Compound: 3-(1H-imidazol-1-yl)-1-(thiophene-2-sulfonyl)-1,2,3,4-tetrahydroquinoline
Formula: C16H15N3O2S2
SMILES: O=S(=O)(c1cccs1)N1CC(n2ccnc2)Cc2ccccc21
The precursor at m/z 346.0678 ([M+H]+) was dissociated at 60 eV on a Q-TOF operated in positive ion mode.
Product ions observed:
strong (>30%): 130.0655 [C9H8N+]
medium (5-30%): 169.0765 [C11H9N2+] 103.0543 [C8H7+] 98.9900 77.0387 [C6H5+]
weak (<5%): 130.9628 [C4H3OS2+] 146.9571 [C4H3O2S2+]
CCS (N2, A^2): 171.0
